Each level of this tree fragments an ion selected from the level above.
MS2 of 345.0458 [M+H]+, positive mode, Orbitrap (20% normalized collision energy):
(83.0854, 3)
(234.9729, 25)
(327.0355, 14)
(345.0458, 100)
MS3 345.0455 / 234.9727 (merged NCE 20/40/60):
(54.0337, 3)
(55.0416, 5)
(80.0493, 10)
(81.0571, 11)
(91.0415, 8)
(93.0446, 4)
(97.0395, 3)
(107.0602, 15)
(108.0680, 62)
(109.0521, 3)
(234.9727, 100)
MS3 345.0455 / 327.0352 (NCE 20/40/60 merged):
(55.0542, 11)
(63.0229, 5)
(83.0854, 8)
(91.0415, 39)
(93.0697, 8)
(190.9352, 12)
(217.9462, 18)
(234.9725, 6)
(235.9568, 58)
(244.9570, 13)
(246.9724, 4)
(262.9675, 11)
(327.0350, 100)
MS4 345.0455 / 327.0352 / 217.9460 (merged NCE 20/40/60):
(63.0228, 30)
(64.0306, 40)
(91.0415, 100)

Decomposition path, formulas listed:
C13H18IN2O+, minus C7H10O gives C6H8IN2+
C13H18IN2O+, minus H2O gives C13H16IN2+, minus C7H11N gives C6H5IN+
Which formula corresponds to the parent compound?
C13H17IN2O
Write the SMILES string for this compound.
Cc1nc(NC(=O)C2CCCCC2)ccc1I
